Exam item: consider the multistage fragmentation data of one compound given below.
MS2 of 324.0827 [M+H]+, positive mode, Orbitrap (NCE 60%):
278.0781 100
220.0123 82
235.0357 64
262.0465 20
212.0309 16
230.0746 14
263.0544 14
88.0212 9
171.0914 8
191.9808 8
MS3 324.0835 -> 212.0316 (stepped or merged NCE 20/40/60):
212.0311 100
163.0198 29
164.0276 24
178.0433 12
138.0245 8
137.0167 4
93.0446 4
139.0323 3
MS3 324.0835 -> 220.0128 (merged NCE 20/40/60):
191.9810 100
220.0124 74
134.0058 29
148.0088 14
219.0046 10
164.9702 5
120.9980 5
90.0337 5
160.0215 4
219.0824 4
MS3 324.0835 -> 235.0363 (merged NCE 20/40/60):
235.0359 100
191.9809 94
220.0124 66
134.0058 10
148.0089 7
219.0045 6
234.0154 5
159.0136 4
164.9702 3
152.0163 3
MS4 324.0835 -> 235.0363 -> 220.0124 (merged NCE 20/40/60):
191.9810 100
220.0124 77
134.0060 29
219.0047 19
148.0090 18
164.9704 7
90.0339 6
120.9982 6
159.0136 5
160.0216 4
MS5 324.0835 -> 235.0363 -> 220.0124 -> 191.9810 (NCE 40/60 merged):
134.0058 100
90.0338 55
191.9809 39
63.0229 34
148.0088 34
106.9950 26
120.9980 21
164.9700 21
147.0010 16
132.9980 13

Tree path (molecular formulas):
C14H18N3O2S2+ -(C3H7NO2)-> C11H11N2S2+ -(CH3)-> C10H8N2S2+ -(C2H4)-> C8H4N2S2+
Formula	C14H17N3O2S2
Smiles	CSc1nc(N(C)CC(=O)O)c2c3c(sc2n1)CCCC3
